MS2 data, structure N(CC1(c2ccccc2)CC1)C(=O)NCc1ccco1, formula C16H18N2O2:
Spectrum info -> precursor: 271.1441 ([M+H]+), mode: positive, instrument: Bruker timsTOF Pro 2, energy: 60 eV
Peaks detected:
{"ms2": [[77.040, 9, "C6H5+"], [81.035, 40, "C5H5O+"], [91.055, 100, "C7H7+"], [103.055, 11, "C8H7+"], [115.056, 10, "C9H7+"], [116.063, 13, "C9H8+"], [118.066, 24, "C8H8N+"], [119.074, 18, "C8H9N+"]]}
Collision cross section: 237.9
